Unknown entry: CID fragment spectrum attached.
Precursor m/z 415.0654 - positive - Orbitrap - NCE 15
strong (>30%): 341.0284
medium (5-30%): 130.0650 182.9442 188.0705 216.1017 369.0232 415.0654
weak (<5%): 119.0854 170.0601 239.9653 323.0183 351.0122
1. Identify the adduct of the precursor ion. [M+H]+
2. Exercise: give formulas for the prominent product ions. 369.0232 C18H14BrN2O2+, 341.0284 C17H14BrN2O+, 182.9442 C7H4BrO+
3. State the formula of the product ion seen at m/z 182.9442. C7H4BrO+
4. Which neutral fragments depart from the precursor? C2H6O (ethanol) to 369.0232; C3H6O2 (C3H6O2 (methyl acetate or propionic acid)) to 341.0284
5. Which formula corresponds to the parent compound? C20H19BrN2O3
6. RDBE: 12
7. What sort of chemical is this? Benzenoids > Benzene and substituted derivatives
8. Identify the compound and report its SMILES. C(=O)(NC(Cc1c[nH]c2ccccc12)C(=O)OCC)c1ccccc1Br
